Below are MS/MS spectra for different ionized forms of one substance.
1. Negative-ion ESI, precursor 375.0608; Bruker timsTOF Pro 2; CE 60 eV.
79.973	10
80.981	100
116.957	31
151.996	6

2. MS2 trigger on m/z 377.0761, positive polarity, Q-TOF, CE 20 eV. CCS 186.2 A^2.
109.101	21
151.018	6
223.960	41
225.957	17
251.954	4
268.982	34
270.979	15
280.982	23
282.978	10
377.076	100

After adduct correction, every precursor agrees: 376.0681 from 375.0608 as [M-H]-; 376.0688 from 377.0761 as [M+H]+.
Formula: C15H21ClN2O3S2
Fragments: from the [M+H]+ precursor, 280.982 C8H10ClN2O3S2+; 268.982 C7H10ClN2O3S2+; 251.954 C7H7ClNO3S2+; 223.960 C6H7ClNO2S2+; 109.101 C8H13+
Smiles: CN(CC(=O)NCCC1=CCCCC1)S(=O)(=O)c1ccc(Cl)s1
Name: N-[2-(cyclohex-1-en-1-yl)ethyl]-2-(N-methyl-5-chlorothiophene-2-sulfonamido)acetamide
